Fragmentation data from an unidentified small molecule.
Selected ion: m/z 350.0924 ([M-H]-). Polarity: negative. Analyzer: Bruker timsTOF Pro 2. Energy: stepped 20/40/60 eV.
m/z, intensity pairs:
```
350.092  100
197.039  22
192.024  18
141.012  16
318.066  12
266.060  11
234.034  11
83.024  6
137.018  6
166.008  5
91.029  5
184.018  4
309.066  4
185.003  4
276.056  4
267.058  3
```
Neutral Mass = 351.1001
Precursor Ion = C14H16N5O4S-
Fragments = 197.039 C8H9N2O2S-; 192.024 C8H6N3OS-; 141.012 C5H5N2OS-
Formula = C14H17N5O4S
Rdbe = 9
Groups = amide; methoxy; pyrrolidine; thiazole
Smiles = COC1CC(c2nc(C)no2)N(C(=O)c2csc(NC(C)=O)n2)C1
Name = N-{4-[(2R,4S)-4-methoxy-2-(3-methyl-1,2,4-oxadiazol-5-yl)pyrrolidine-1-carbonyl]-1,3-thiazol-2-yl}acetamide
